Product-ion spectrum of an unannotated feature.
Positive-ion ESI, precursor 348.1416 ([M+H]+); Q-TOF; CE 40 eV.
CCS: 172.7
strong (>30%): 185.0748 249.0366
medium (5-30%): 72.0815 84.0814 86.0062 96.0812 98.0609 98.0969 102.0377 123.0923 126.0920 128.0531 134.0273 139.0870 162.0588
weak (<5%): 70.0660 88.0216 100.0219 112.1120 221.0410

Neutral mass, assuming [M+H]+: 348.1416 - 1.0073 = 347.1343 Da.
formula_candidates=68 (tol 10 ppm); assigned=C14H25N3O3S2; error=+1.7 ppm; rdbe=4
Key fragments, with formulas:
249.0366 C8H13N2O3S2+, loss of C6H13N
185.0748 C8H13N2OS+, loss of C6H13NO2S
162.0588 C6H12NO2S+, loss of C8H14N2OS
139.0870 C7H11N2O+, loss of C7H15NO2S2
123.0923 C7H11N2+, loss of C7H15NO3S2
98.0969 C6H12N+, loss of C8H14N2O3S2
84.0814 C5H10N+, loss of C9H16N2O3S2; tetrahydropyridinium (piperidine type)
Which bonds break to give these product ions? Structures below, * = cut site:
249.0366 *S(=O)(=O)N1CSCC1C(=O)N1CCCC1
185.0748 *N1CSCC1C(=O)N1CCCC1
162.0588 *S(=O)(=O)N1CCCC(C)C1
98.0969 *N1CCCC(C)C1
Identified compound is 3-methyl-1-{[4-(pyrrolidine-1-carbonyl)-1,3-thiazolidin-3-yl]sulfonyl}piperidine; C14H25N3O3S2; C1SCC(C(=O)N2CCCC2)N1S(=O)(=O)N1CCCC(C)C1
